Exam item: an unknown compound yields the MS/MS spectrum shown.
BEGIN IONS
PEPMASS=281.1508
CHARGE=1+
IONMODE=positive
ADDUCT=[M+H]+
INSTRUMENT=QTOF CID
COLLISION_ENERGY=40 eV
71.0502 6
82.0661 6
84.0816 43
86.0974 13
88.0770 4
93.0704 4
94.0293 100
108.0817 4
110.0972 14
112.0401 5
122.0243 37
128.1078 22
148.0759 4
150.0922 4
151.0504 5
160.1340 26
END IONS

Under [M+H]+, neutral M equals 281.1508 - 1.0073 = 280.1435 Da.
Formula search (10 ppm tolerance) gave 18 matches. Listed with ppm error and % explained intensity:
C14H20N2O4 +4.3 ppm, 97%
C12H17FN6O -4.5 ppm, 72%
C14H21ClN4 -7.0 ppm, 63%
C8H21N6O3P +8.0 ppm, 51%
C9H18F2N6O2 -8.6 ppm, 46%
m/z 160.1340 unexplained by C12H17FN6O; explained by C14H20N2O4 as C8H18NO2+.
Taking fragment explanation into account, C14H20N2O4 ranks highest (+4.3 ppm; RDBE 6).
Going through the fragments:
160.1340 C8H18NO2+, loss of C6H3NO2
128.1078 C7H14NO+, loss of C7H7NO3
122.0243 C6H4NO2+, loss of C8H17NO2
94.0293 C5H4NO+, loss of C9H17NO3
84.0816 C5H10N+, loss of C9H11NO4
Substructures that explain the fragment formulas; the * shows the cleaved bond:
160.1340 *N1CC(COC)OC(C)(C)C1
128.1078 *CC1CN(*)CC(C)(C)O1
122.0243 *C(=O)c1ncccc1O
94.0293 *c1ncccc1O
Best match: 2-[6-(methoxymethyl)-2,2-dimethylmorpholine-4-carbonyl]pyridin-3-ol (C14H20N2O4), SMILES COCC1CN(C(=O)c2ncccc2O)CC(C)(C)O1
